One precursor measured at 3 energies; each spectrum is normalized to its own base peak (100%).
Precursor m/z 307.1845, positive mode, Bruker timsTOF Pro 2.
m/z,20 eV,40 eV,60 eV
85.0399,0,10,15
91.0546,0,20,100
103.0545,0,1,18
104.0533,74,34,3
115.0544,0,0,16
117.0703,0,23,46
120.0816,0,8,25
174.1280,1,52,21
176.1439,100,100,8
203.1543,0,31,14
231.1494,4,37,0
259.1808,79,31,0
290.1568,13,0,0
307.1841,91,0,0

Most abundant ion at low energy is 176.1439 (C12H18N+); at high energy it is 91.0546 (C7H7+).
adduct	[M+H]+
fragments	290.1568 C17H24NOS+, 259.1808 C16H23N2O+, 231.1494 C14H19N2O+, 203.1543 C13H19N2+, 176.1439 C12H18N+, 174.1280 C12H16N+, 120.0816 C8H10N+, 117.0703 C9H9+
formula	C17H26N2OS
smiles	c1(C2CN(C(=O)C(N)CCSC)CC2(C)C)ccccc1
